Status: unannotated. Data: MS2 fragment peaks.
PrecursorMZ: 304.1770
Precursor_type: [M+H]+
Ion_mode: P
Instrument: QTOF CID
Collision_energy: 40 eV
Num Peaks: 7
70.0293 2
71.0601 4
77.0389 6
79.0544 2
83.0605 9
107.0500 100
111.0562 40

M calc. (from [M+H]+): 304.1770 - 1.0073 = 303.1697 Da
Note: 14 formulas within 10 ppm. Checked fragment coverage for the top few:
C15H21N5O2 +0.7 ppm, 100%
C10H24F3N5S -2.4 ppm, 88%
C12H22FN5O3 -3.1 ppm, 100%
C13H26N3O3P -4.8 ppm, 100%
Result: C15H21N5O2 (+0.7 ppm, RDBE 8). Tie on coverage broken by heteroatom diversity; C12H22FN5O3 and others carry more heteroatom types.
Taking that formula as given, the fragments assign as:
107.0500 C7H7O+, loss of C8H15N5O; hydroxybenzyl
77.0389 C6H5+, loss of C9H17N5O2; phenyl
The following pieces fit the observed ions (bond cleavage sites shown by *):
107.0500 *Cc1ccc(O)cc1
77.0389 *c1ccc(*)cc1
Annotation: CC(CCc1ccc(O)cc1)NC(=O)c1cn(CCN)nn1, C15H21N5O2
